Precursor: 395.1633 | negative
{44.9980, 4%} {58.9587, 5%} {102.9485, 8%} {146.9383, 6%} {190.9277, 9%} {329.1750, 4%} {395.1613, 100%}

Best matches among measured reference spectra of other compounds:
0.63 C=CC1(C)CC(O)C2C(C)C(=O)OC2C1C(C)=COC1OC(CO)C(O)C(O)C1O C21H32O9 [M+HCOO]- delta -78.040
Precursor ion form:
[M+Cl]-
What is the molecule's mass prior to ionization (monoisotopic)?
360.1937
Which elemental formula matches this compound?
C21H28O5
Molecular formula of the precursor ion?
C21H28ClO5-
Main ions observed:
329.1750 C20H25O4-
What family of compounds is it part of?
Lipids and lipid-like molecules > Steroids and steroid derivatives > Hydroxysteroids
Q: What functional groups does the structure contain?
ketone; alcohol; steroid-type tetracycle
Translate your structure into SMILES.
CC12C=CC(=O)C=C1CCC1C2C(O)CC2(C)C1CCC2(O)C(=O)CO
Any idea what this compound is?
prednisolone
Which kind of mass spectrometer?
Orbitrap ID-X, MSn scans merged into one pseudo-MS2
Which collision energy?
stepped or merged NCE 20/30/40/60
